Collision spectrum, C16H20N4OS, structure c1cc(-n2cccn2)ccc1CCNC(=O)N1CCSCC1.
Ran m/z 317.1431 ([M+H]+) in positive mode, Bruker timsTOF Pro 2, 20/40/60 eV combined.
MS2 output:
317.144 10 C16H21N4OS+
214.098 45 C12H12N3O+
171.092 15 C11H11N2+
158.085 5 C10H10N2+
157.076 2 C10H9N2+
156.069 2 C10H8N2+
144.082 4
130.066 3 C9H8N+
130.033 4 C5H8NOS+
117.068 2
104.053 100 C4H10NS+
76.022 14 C2H6NS+
Ion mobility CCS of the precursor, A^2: 164.1
